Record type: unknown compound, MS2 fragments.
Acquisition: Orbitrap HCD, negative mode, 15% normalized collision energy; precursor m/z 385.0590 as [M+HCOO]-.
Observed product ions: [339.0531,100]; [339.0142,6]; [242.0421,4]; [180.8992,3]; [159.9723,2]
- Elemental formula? C14H11F3N4OS
- Compound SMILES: O=C(Cc1ccsc1)NCc1nnc2cc(C(F)(F)F)ccn12
